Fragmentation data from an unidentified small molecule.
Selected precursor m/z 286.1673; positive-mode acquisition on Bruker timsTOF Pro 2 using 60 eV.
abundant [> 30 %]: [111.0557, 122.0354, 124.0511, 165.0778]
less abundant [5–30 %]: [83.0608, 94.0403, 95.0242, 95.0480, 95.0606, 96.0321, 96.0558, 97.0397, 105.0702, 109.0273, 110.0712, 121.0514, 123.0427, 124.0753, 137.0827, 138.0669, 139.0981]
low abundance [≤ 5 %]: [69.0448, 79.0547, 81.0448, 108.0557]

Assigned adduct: [M+H]+. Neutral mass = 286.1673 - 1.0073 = 285.1600 Da.
Candidates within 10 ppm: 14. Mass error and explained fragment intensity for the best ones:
C12H20FN5O2 -0.3 ppm, 100%
C15H19N5O +3.7 ppm, 100%
C12H23N5OS -8.1 ppm, 100%
Coverage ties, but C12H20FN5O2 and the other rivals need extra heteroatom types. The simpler C15H19N5O is right (+3.7 ppm; RDBE 9).
Fragments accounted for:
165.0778 C7H9N4O+, loss of C8H11N
139.0981 C6H11N4+, loss of C9H9NO
137.0827 C6H9N4+, loss of C9H11NO
124.0511 C5H6N3O+, loss of C10H14N2
123.0427 C5H5N3O+, loss of C10H15N2
122.0354 C5H4N3O+, loss of C10H16N2
121.0514 C5H5N4+, loss of C10H15NO
96.0558 C4H6N3+, loss of C11H14N2O
94.0403 C4H4N3+, loss of C11H16N2O
Each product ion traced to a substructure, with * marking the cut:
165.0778 *C(=O)Nc1cncnc1N(C)C
139.0981 *Nc1cncnc1N(C)C
137.0827 *Nc1cncnc1N(C)C
124.0511 *C(=O)Nc1cncnc1*
These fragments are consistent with 3-[4-(dimethylamino)pyrimidin-5-yl]-1-[(1S)-1-phenylethyl]urea, C15H19N5O (c1ccccc1C(C)NC(=O)Nc1cncnc1N(C)C).
